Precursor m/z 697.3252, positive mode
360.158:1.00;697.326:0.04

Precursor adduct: [2M+Na]+. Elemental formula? C21H23NO3. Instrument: Bruker timsTOF Pro 2. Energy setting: 20 eV. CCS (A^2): 252.1.
